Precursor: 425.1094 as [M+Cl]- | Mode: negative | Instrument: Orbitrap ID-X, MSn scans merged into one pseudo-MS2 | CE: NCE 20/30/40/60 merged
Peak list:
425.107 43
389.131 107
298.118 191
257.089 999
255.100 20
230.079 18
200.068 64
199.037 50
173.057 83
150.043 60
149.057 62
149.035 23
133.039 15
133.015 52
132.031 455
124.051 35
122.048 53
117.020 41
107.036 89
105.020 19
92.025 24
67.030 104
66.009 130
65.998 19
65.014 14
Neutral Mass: 390.1400
Candidate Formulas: C15H18N8O5 (0.0 ppm), C15H24ClFN6OS (-1.2 ppm), C18H25F3N2S2 (-2.9 ppm), C14H21F2N6O3P (+4.9 ppm); 67 CHNOPSFCl formulas within 5 ppm
Formula: C15H18N8O5
Fragments: 389.131 C15H17N8O5-, 132.031 C5H2N5-, 124.051 C5H6N3O-, 117.020 C5HN4-, 67.030 C3H3N2-
Class: Purine nucleosides
Name: Regadenoson
Smiles: n1c(-n2cc(C(=O)NC)cn2)nc(N)c2ncn(C3OC(CO)C(O)C3O)c12
